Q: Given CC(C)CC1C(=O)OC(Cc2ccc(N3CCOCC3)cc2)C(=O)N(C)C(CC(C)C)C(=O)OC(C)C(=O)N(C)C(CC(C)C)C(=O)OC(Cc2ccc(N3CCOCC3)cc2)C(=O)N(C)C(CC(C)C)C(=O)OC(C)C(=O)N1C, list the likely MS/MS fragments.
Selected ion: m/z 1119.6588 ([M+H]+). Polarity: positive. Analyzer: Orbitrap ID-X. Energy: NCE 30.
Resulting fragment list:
mass	relative abundance [%]
361.213	8
343.202	28
315.207	12
234.114	3
216.102	18
200.128	26
182.118	100
176.107	75
172.133	26
154.123	16
140.071	12
112.076	3
100.112	22
88.039	2
